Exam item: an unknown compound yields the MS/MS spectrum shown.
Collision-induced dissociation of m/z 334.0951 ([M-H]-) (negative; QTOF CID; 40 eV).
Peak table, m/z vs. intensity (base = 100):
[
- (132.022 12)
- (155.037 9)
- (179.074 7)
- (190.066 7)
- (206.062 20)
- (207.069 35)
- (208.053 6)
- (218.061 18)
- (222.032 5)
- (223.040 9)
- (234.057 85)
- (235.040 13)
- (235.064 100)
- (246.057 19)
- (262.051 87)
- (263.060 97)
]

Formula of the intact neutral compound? C17H13N5O3
Output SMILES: COc1ccc2occ(C(=O)Nc3cccc(-c4nnn[nH]4)c3)c2c1
